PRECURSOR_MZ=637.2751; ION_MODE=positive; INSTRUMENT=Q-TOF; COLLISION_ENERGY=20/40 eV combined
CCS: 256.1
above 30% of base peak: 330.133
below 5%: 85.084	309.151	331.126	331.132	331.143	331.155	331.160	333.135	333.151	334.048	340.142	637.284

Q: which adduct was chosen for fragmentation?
[2M+Na]+
From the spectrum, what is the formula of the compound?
C17H17N5O
Ion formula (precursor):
C34H34N10NaO2+
